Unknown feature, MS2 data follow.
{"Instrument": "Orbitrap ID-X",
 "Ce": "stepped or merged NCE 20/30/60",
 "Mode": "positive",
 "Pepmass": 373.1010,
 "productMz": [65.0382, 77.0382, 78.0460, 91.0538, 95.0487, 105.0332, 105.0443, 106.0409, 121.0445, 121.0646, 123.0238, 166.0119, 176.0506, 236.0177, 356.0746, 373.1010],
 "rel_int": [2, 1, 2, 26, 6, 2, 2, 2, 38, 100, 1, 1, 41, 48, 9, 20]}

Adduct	[M+H]+
Formula	C19H17FN2O3S
Groups	amide, methoxy, thioether, benzene ring, aryl fluoride
Smiles	COc1cccc(CNC(=O)CSc2ncc(-c3ccc(F)cc3)o2)c1
